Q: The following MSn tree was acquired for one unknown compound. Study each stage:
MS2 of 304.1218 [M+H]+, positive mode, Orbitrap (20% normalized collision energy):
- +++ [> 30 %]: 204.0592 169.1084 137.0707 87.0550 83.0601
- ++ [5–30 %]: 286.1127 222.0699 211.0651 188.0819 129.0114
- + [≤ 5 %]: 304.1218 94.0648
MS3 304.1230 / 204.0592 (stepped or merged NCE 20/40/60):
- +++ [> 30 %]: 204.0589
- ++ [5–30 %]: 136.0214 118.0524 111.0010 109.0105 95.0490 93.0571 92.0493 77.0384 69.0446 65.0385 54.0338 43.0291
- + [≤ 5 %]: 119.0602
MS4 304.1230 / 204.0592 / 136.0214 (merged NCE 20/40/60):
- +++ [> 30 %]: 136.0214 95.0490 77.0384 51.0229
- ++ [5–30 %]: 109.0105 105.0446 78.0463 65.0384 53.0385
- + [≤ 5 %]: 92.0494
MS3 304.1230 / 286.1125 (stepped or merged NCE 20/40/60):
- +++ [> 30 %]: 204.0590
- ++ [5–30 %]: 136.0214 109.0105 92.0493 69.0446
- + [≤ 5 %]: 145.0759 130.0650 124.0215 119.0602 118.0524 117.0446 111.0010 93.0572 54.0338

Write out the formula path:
C14H18N5OS+, minus C4H8N2O gives C10H10N3S+, minus C3H4N2 gives C7H6NS+
C14H18N5OS+, minus H2O gives C14H16N5S+
Formula	C14H17N5OS
Smiles	Cc1cnn(CCC(=O)NNC(=S)Nc2ccccc2)c1
